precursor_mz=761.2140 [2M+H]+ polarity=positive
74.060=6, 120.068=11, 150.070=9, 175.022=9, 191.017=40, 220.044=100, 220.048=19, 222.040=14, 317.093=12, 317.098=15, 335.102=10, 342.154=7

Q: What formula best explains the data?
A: C17H20N2O6S
Q: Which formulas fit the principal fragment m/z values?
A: 191.017 C10H7O2S+; 175.022 C10H7OS+; 74.060 C3H8NO+
Q: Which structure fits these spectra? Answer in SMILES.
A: CC(O)(CNC(=O)CCNS(=O)(=O)c1ccc2ccccc2c1)C(=O)O
Q: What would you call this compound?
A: 2-hydroxy-2-methyl-3-[3-(naphthalene-2-sulfonamido)propanamido]propanoic acid
Q: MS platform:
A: Bruker timsTOF Pro 2
Q: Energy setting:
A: 60 eV
Q: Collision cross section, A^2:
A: 262.4
